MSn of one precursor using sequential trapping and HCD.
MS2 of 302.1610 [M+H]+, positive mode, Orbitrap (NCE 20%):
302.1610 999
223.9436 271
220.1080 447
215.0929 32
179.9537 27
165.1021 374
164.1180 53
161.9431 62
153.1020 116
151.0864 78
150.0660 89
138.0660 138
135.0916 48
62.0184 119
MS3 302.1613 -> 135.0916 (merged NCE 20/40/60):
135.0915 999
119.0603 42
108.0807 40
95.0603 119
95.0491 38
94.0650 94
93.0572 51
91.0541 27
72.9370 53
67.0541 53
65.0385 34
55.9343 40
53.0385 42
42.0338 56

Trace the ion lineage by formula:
C15H20N5O2+ -(C7H9N3O2)-> C8H11N2+
FORMULA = C15H19N5O2
SMILES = c1cc(C(=O)NCC2(c3cnn(C)c3)CCCO2)c(C)nn1
